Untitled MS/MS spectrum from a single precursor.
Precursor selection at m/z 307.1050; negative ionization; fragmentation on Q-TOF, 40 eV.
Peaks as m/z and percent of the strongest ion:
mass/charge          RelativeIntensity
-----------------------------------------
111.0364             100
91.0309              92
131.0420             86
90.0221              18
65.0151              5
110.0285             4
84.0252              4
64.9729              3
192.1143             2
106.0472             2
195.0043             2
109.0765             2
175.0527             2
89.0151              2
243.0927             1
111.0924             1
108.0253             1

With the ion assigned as [M-H]-, the free molecule has mass 307.1050 + 1.0073 = 308.1123.
Formula: C11H18F2N4O2S, +1.4 ppm, RDBE 4 (one of 42 candidates at 10 ppm).
Can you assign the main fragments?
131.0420 C5H5F2N2-, loss of C6H12N2O2S
111.0364 C5H4FN2-, loss of C6H13FN2O2S
110.0285 C2H8NO2S-, loss of C9H9F2N3
90.0221 C5H2N2-, loss of C6H15F2N2O2S
Portions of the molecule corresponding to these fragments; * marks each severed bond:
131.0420 *c1cnn(CC(F)F)c1
110.0285 *CCNS(*)(=O)=O
The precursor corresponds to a C11H18F2N4O2S species with structure O=S(=O)(NCCC1CCNC1)c1cnn(CC(F)F)c1.
